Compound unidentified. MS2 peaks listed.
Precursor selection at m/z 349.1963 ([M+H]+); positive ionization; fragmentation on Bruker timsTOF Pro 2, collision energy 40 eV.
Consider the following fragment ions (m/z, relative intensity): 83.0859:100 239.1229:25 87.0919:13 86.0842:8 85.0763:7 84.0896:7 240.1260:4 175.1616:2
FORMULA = C16H29FN2O3S
SMILES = CC(C)(CF)CS(=O)(=O)N1CCN(C(=O)C2CCCCC2)CC1
NAME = 1-cyclohexanecarbonyl-4-(3-fluoro-2,2-dimethylpropanesulfonyl)piperazine
